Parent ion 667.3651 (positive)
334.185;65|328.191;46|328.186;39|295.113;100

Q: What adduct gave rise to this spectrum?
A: [2M+H]+
Q: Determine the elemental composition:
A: C16H23N5O3
Q: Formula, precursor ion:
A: C32H47N10O6+
Q: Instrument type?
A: Bruker timsTOF Pro 2
Q: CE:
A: 20 eV
Q: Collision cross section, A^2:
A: 249.6
